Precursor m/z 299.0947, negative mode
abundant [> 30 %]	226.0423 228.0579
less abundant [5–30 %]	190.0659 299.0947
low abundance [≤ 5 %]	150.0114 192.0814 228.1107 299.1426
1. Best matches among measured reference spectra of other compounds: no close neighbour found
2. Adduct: [M-H]-
3. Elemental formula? C17H17ClN2O
4. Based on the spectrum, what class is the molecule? Benzoxazines
5. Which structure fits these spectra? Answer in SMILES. CCN=C1Nc2ccc(Cl)cc2C(C)(c2ccccc2)O1
6. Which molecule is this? 6-chloro-N-ethyl-4-methyl-4-phenyl-3,1-benzoxazin-2-amine
7. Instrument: Orbitrap ID-X, MSn scans merged into one pseudo-MS2
8. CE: NCE 15/20/40/60 merged
